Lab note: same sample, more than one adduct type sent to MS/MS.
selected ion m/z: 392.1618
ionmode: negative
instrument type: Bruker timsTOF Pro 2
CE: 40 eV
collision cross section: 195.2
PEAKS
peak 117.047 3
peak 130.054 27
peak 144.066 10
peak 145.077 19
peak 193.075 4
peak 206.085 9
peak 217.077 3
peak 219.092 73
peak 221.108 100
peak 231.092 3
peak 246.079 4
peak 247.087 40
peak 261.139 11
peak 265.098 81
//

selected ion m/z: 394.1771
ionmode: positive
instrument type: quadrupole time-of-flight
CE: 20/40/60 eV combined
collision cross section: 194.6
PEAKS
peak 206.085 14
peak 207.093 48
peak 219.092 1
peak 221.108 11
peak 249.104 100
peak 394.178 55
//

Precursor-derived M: 393.1691 from 392.1618 as [M-H]-; 393.1698 from 394.1771 as [M+H]+.
FORMULA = C22H23N3O4
FRAGMENTS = from the [M+H]+ precursor, 249.104 C16H13N2O+; 221.108 C15H13N2+; 207.093 C14H11N2+; 206.085 C14H10N2+
SMILES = O=C(O)CC1CN(C(=O)CCc2nc3ccccc3n2-c2ccccc2)CCO1
